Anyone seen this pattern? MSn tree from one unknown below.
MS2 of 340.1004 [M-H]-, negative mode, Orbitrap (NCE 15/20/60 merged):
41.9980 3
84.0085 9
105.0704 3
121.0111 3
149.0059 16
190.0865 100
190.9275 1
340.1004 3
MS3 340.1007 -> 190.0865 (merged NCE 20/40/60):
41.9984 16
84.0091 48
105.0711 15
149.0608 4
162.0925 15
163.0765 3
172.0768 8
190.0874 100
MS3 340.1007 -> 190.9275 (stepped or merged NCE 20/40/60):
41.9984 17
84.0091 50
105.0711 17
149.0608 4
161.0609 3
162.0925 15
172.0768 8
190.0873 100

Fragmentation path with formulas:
C19H18NO3S- -(C8H6OS)-> C11H12NO2-
1. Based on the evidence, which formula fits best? C19H19NO3S
2. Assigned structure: c1cc(C)cc(C)c1C(=O)NCC(O)c1cc(-c2ccco2)cs1
